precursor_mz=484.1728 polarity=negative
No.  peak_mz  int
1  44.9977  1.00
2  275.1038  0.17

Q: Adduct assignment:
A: [M+HCOO]-
Q: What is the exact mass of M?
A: 439.1743
Q: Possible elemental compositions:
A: C22H31FNO3PS (-0.1 ppm), C23H25N3O6 (+0.6 ppm), C15H26F5N3O6 (+1.0 ppm), C26H30ClNOS (+2.1 ppm), C24H26FN3O2S (+3.7 ppm); 87 CHNOPSFCl formulas within 5 ppm
Q: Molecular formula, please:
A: C23H25N3O6
Q: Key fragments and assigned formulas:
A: 275.1038 C14H15N2O4-
Q: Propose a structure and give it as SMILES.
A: c1cc(-c2cc(OC)c(OC)c(OC)c2)nn(CC(=O)NCc2cccc(OC)c2)c1=O
Q: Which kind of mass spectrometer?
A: Orbitrap ID-X
Q: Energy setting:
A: NCE 20%
